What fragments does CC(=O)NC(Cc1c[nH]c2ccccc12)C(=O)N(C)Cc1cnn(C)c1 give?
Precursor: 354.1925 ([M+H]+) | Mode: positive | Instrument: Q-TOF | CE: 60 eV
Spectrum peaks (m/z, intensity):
data = {95.0612: 100, 115.0556: 7, 130.0664: 15, 142.0662: 10, 144.0816: 13, 154.0660: 24, 156.0807: 7, 168.0803: 8, 171.0925: 15, 180.0813: 9, 181.0811: 10, 183.0921: 7, 193.0824: 8, 205.0767: 8, 206.0816: 7, 208.0869: 8, 210.1034: 12, 220.0876: 17, 221.0938: 16, 224.1187: 10}
